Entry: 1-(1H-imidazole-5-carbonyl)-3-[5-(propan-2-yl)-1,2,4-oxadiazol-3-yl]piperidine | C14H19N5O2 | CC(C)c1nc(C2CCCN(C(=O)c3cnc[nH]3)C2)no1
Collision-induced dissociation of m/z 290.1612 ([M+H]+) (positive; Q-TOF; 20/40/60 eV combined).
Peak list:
95.025 49 C4H3N2O+
109.077 7 C6H9N2+
126.103 39 C6H12N3+
167.118 2 C9H15N2O+
196.146 100 C10H18N3O+
220.121 14 C10H14N5O+
222.124 2 C11H16N3O2+
290.162 59 C14H20N5O2+
CCS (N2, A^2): 169.4
